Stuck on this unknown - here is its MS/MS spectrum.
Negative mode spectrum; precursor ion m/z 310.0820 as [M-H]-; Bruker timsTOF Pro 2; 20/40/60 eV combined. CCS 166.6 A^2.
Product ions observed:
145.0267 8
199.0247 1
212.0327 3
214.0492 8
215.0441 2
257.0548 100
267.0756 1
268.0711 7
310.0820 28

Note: [M-H]- assumed; M = 310.0820 + 1.0073 = 311.0893 Da.
Elemental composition C14H12F3N3O2 (+3.6 ppm, RDBE 9), picked from 50 formulas within 10 ppm.
Reading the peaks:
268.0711 C12H9F3N3O-, loss of C2H2O
257.0548 C11H8F3N2O2-, loss of C3H3N
214.0492 C10H7F3NO-, loss of C4H4N2O
145.0267 C7H4F3-, loss of C7H7N3O2
We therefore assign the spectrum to N#CCCN1C(=O)CC(c2ccc(C(F)(F)F)cc2)NC1=O, a compound of formula C14H12F3N3O2.
